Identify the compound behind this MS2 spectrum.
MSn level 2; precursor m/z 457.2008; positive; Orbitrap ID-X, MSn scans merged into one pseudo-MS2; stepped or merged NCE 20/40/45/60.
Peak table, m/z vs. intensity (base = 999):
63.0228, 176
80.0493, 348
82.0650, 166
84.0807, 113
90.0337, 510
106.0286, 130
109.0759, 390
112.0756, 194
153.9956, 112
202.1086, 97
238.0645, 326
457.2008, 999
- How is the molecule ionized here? [M+H]+
- What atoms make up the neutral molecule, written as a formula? C22H28N6O3S
- What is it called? 1-{[1-(BUTAN-2-YL)-1H-1,2,3-BENZOTRIAZOL-5-YL]SULFONYL}-N-[(PYRIDIN-3-YL)METHYL]PIPERIDINE-4-CARBOXAMIDE
- Report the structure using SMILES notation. CCC(C)n1nnc2cc(S(=O)(=O)N3CCC(C(=O)NCc4cccnc4)CC3)ccc21
